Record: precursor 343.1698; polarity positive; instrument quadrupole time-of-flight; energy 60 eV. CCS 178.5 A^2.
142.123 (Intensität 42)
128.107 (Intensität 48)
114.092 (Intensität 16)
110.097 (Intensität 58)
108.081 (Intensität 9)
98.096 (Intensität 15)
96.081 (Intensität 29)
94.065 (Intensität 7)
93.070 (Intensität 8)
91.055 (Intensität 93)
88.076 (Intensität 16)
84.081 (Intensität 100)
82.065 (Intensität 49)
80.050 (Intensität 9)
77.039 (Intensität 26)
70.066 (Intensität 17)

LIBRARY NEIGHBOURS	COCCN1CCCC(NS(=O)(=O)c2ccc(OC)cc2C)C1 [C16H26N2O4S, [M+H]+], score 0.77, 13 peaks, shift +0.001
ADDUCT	[M+H]+
FORMULA	C16H26N2O4S
PRECURSOR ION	C16H27N2O4S+
FRAGMENTS	110.097 C7H12N+, 91.055 C7H7+, 84.081 C5H10N+
RDBE	5
NAME	2-methoxy-N-{[1-(2-methoxyethyl)pyrrolidin-2-yl]methyl}-5-methylbenzene-1-sulfonamide
SMILES	COCCN1CCCC1CNS(=O)(=O)c1cc(C)ccc1OC
